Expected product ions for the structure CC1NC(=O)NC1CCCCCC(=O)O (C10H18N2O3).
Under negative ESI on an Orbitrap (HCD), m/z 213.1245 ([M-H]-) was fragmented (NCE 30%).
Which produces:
strong (>30%): 41.998 [CNO-] 170.119 [C9H16NO2-] 213.124 [C10H17N2O3-]
medium (5-30%): 96.082 [C6H10N-] 169.135 [C9H17N2O-]
weak (<5%): 126.092 [C7H12NO-]
